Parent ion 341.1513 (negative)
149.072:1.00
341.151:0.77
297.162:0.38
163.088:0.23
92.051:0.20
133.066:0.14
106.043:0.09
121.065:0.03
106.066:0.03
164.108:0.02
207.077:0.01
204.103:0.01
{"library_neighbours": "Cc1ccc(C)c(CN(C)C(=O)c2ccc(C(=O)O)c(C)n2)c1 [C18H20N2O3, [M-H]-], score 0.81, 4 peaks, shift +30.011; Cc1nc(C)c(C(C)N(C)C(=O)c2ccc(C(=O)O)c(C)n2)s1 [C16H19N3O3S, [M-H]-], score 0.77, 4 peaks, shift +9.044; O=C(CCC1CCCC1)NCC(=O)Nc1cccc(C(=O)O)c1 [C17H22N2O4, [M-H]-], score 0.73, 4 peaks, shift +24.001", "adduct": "[M-H]-", "neutral_mass": "342.1580", "formula": "C19H22N2O4", "precursor_ion": "C19H21N2O4-", "smiles": "COc1ccccc1CC(C)N(C)C(=O)c1ccc(C(=O)O)c(C)n1", "instrument": "Bruker timsTOF Pro 2", "collision_energy": "stepped 20/40/60 eV", "ccs": "179.9"}
